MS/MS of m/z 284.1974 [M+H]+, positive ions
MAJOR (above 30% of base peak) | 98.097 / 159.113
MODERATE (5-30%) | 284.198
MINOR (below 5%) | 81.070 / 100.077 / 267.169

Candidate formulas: C14H25N3O3 (+1.9 ppm), C12H27F2N3S (+2.6 ppm), C9H26ClN7O (+4.9 ppm), C8H26N7O2P (+5.5 ppm); 8 CHNOPSFCl formulas within 10 ppm
Molecular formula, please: C14H25N3O3
Top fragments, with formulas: 159.113 C7H15N2O2+, 98.097 C6H12N+
Notable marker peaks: 100.077 = methylene-morpholinium
Present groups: amide; primary amine; morpholine
Any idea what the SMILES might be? O=C(N1CCOC(CNC(C)=O)C1)C1(N)CCCCC1
Instrument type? Bruker timsTOF Pro 2
Which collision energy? 20 eV
CCS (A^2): 161.6
